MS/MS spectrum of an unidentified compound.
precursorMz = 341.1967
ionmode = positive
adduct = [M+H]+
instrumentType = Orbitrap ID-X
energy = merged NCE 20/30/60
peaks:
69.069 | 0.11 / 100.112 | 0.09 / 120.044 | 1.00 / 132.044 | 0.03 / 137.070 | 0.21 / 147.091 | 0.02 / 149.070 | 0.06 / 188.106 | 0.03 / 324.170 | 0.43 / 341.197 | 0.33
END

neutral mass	340.1899
precursor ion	C19H25N4O2+
fragments	324.170 C19H22N3O2+; 137.070 C7H9N2O+; 120.044 C7H6NO+
neutral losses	H3N (ammonia) to 324.170
formula	C19H24N4O2
class	Benzenoids / Phenol ethers
groups	benzene ring
smiles	N=C(N)c1ccc(OCCCCCOc2ccc(C(=N)N)cc2)cc1
name	pentamidine
